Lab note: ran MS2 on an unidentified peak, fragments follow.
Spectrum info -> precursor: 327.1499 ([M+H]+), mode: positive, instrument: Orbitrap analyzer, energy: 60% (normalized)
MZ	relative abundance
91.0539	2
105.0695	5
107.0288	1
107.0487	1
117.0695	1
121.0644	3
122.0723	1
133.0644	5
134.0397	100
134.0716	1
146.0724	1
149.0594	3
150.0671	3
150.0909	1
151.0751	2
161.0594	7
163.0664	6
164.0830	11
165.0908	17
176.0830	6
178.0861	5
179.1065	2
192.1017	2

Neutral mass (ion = [M+H]+): 327.1499 - 1.0073 = 326.1426 Da.
Taking C19H19FN2O2 from the 24 candidates at 5 ppm (-1.3 ppm error, RDBE 11).
Product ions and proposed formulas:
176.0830 C11H12O2+, loss of C8H8FN2
165.0908 C10H13O2+, loss of C9H7FN2
164.0830 C10H12O2+, loss of C9H8FN2
163.0664 C9H8FN2+, loss of C10H12O2
161.0594 C10H9O2+, loss of C9H11FN2
134.0397 C8H5FN+, loss of C11H15NO2
105.0695 C8H9+, loss of C11H11FN2O2
Match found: C19H19FN2O2 / COc1cc2c(cc1OC)CN(Cc1ccc(C#N)cc1F)CC2
